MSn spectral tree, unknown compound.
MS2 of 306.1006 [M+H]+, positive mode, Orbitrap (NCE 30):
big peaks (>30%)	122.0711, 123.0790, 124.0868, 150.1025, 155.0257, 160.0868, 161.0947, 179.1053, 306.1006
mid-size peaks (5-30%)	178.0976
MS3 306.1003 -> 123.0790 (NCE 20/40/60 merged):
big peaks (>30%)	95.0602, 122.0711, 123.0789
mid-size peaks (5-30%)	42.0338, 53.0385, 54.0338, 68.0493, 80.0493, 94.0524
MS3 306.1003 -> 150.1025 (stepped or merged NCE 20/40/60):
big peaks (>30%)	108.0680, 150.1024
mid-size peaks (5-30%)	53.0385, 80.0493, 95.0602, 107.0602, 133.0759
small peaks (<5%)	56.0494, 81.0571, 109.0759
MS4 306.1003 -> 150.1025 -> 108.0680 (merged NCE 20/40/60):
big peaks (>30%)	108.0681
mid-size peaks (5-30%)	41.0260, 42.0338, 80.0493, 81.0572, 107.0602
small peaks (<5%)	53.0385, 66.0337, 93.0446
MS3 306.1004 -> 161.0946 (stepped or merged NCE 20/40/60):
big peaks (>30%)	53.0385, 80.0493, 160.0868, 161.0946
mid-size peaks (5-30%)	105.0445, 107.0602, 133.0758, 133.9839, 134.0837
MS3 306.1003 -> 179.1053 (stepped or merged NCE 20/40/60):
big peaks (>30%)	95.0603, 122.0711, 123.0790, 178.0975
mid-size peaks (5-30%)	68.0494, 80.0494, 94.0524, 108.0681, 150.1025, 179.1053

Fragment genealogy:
C15H17ClN3O2+ -(C9H8ClO2)-> C6H9N3+
C15H17ClN3O2+ -(C7H5ClO2)-> C8H12N3+ -(C2H4N)-> C6H8N2+
C15H17ClN3O2+ -(C6H6ClO2)-> C9H11N3+
C15H17ClN3O2+ -(C6H4ClO)-> C9H13N3O+
Top-ranked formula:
C15H16ClN3O2
Best-matching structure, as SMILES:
Cc1cc(CNC(=O)C(C)Oc2cccc(Cl)c2)ncn1
